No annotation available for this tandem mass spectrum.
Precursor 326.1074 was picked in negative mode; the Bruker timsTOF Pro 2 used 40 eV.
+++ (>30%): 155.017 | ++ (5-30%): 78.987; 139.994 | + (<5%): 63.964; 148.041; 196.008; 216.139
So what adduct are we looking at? [M-H]-. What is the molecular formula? C15H21NO5S. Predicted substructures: carboxylic acid, amide, sulfone, benzene ring. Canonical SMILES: OC(=O)CN(CC(C)(C)C)C(=O)c1ccc(S(C)(=O)=O)cc1.
